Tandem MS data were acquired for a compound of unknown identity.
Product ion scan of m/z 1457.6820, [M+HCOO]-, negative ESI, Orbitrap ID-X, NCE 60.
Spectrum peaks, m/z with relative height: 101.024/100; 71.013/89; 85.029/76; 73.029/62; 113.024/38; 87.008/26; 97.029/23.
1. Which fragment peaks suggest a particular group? 113.024 = hexuronic-acid or hexose ring fragment
2. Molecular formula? C66H108O32
3. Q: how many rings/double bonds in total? 13
4. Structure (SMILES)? CC1OC(OC2C(CO)OC(OCC3OC(OC(=O)C45CCC(C)(C)CC4C4=CCC6C7(C)CCC(OC8OC(CO)C(O)C(OC9OC(CO)C(O)C(O)C9O)C8O)C(C)(C)C7CCC6(C)C4(C)CC5)C(O)C(O)C3O)C(O)C2O)C(O)C(O)C1OC1OC(CO)C(O)C(O)C1O
